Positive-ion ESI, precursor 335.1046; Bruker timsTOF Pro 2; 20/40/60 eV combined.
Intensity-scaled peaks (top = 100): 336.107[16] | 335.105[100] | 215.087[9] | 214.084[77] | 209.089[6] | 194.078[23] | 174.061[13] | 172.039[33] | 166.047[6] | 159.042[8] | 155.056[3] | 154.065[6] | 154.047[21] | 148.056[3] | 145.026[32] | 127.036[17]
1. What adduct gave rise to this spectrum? [M+H]+
2. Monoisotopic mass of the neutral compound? 334.0963
3. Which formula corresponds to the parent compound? C14H17F3N2O2S
4. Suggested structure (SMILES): O=S(=O)(NC1CCN(c2ccccc2C(F)(F)F)C1)C1CC1
